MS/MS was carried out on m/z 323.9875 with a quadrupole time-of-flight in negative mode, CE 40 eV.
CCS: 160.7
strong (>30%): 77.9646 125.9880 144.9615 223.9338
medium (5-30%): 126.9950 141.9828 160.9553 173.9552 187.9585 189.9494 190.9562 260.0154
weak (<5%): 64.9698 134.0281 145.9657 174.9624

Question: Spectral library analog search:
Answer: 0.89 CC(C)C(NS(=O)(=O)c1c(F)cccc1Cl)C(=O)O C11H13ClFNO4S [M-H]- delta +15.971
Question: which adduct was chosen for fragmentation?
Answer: [M-H]-
Question: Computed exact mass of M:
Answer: 324.9942
Question: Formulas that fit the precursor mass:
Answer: C11H13Cl2NO4S (+1.7 ppm), C10HF6N3O3 (+7.9 ppm), C11H10Cl2FNO5 (+8.5 ppm), C8H8ClF4NO6 (-8.8 ppm); 89 CHNOPSFCl formulas within 10 ppm
Question: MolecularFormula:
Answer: C11H13Cl2NO4S
Question: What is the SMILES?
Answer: CC(C)C(NS(=O)(=O)c1c(Cl)cccc1Cl)C(=O)O
